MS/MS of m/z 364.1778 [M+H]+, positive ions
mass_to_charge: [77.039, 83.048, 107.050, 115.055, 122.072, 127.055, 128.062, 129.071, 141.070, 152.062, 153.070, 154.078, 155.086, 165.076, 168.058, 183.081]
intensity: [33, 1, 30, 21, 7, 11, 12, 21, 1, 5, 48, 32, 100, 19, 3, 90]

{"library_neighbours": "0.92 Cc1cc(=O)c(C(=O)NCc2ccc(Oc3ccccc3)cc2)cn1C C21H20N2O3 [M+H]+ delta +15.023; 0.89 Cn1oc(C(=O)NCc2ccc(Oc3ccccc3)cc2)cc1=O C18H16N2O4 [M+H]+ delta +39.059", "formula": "C20H21N5O2", "smiles": "O=C(NCc1ccc(Oc2ccccc2)cc1)NC1CCc2ncnn2C1", "instrument": "Bruker timsTOF Pro 2", "collision_energy": "60 eV", "ccs": "183.8"}
